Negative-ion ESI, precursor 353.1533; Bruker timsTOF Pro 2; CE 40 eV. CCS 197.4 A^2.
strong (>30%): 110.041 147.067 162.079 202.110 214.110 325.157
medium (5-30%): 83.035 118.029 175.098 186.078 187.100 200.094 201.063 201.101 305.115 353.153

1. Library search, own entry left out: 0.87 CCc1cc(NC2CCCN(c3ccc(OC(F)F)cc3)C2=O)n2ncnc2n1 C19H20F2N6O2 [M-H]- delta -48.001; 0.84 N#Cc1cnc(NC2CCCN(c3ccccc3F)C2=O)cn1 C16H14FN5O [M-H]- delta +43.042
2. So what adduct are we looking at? [M-H]-
3. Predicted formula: C18H19FN6O
4. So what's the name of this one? 3-({5-ethyl-[1,2,4]triazolo[1,5-a]pyrimidin-7-yl}amino)-1-(2-fluorophenyl)piperidin-2-one
5. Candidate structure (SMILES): CCc1cc(NC2CCCN(c3ccccc3F)C2=O)n2ncnc2n1
